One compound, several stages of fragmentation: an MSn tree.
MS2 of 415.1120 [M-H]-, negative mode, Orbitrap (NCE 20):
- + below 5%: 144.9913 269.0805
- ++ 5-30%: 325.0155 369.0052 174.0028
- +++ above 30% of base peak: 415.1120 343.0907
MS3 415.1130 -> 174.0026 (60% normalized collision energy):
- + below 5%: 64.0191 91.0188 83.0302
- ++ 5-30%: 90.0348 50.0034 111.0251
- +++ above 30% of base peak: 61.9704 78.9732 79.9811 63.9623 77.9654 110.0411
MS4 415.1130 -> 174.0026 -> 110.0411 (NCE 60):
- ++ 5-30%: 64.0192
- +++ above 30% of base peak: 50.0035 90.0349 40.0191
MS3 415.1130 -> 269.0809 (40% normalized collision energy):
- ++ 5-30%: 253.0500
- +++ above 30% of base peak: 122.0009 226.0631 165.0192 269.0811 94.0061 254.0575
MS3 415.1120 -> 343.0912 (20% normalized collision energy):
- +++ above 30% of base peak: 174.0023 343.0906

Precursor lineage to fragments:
C21H20FN2O4S- -(C15H15NO2)-> C6H5FNO2S-
C21H20FN2O4S- -(FH5O3)-> C21H15N2OS-
formula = C21H21FN2O4S
class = Organoheterocyclic compounds > Indoles and derivatives > Carbazoles
smiles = O=C(O)CCn1c2c(c3ccccc31)CC(NS(=O)(=O)c1ccc(F)cc1)CC2
name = Ramatroban
